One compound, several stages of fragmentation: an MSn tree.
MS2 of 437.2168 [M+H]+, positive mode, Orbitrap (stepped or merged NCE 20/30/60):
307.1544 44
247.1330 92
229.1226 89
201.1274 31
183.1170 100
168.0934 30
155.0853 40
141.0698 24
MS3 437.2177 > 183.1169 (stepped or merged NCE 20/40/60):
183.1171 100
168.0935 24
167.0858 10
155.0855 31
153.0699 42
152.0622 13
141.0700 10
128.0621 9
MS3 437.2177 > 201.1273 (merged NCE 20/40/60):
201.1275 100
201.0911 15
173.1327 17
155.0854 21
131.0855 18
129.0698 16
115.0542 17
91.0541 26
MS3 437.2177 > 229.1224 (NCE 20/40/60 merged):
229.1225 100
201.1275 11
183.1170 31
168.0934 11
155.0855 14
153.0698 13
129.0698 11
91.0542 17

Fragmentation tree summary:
C23H33O8+ -(C8H16O6)-> C15H17O2+
formula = C23H32O8
np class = Terpenoids; Sesquiterpenoids; Germacrane sesquiterpenoids
smiles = C=C1C(=O)OC2CC(COC(=O)C(C)C)=C(C(C)CCCOC(C)=O)C(OC(C)=O)C12
reported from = Eriophyllum lanatum
